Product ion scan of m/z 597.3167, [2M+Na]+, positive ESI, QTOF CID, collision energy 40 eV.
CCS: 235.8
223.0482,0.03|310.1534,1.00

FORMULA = C16H21N3O2
FRAGMENTS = 310.1534 C16H21N3NaO2+
RDBE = 8
NAME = 3-(2-methylbutan-2-yl)-1-[(2-phenyl-1,3-oxazol-4-yl)methyl]urea
SMILES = CCC(C)(C)NC(=O)NCc1coc(-c2ccccc2)n1
